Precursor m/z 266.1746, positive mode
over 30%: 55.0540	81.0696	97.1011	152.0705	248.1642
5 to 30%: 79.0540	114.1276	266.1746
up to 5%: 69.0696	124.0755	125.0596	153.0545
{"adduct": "[M+H]+", "neutral_mass": "265.1678", "formula": "C15H23NO3", "fragments": "248.1642 C15H22NO2+, 152.0705 C8H10NO2+, 81.0696 C6H9+", "neutral_losses": "H2O (water) to 248.1642", "smiles": "CC1CCC(NC(=O)C2CC=CCC2C(=O)O)CC1", "instrument": "Orbitrap ID-X", "collision_energy": "stepped or merged NCE 20/30/60"}
